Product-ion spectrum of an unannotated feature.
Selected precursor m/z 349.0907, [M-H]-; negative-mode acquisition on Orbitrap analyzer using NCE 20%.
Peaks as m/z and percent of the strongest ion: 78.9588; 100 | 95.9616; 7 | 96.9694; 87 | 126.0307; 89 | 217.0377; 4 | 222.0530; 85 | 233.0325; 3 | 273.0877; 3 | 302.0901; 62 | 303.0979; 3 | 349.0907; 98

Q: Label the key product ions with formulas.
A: 302.0901 C11H17N3O5P-, 222.0530 C7H13NO5P-, 217.0377 C7H10N2O4P-, 126.0307 C4H4N3O2-, 96.9694 H2O4P-, 95.9616 HO4P-, 78.9588 O3P-
Q: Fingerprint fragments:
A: 96.9694 = dihydrogen phosphate, 78.9588 = metaphosphate
Q: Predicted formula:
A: C11H19N4O7P
Q: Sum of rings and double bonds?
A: 5
Q: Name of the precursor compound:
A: Dextrorotation nimorazole phosphate ester
Q: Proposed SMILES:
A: P(=O)(O)(O)OC(CN1CCOCC1)Cn1c([N+](=O)[O-])cnc1C
